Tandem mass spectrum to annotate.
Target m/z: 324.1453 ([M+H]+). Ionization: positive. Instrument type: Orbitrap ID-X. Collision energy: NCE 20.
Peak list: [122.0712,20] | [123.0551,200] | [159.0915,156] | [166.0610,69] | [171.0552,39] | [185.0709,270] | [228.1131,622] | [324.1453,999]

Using [M+H]+, the arithmetic 324.1453 - 1.0073 gives 323.1380 Da for M.
Note: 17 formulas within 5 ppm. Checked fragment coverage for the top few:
C17H17N5O2 -0.6 ppm, 100%
C9H19ClFN9O -1.5 ppm, 100%
C12H18ClN9 +2.0 ppm, 95%
C14H18FN5O3 -4.2 ppm, 100%
Equal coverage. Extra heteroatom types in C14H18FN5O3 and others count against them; C17H17N5O2 stands (-0.6 ppm, RDBE 12).
The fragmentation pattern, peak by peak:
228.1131 C13H14N3O+, loss of C4H4N2O
185.0709 C11H9N2O+, loss of C6H9N3O
171.0552 C10H7N2O+, loss of C7H11N3O
166.0610 C7H8N3O2+, loss of C10H10N2
159.0915 C10H11N2+, loss of C7H7N3O2
123.0551 C6H7N2O+, loss of C11H11N3O
Candidate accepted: Cn1nc(-c2ccccc2)cc1C(=O)NCCn1ncccc1=O, C17H17N5O2.
